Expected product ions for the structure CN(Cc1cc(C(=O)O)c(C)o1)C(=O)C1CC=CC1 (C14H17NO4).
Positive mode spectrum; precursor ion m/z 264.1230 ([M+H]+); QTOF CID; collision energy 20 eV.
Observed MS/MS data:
Dominant (> 30 %): [139.039]
Intermediate (5–30 %): [126.092 121.029]
Minor (≤ 5 %): [138.092]
